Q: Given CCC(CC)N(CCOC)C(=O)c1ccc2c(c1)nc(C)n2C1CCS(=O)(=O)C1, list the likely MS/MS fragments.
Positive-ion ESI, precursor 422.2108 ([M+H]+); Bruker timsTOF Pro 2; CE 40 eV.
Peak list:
high: [277.065]
mid: [422.212	159.056	352.133	185.071	234.125	330.218	304.203]
CCS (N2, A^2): 210.1
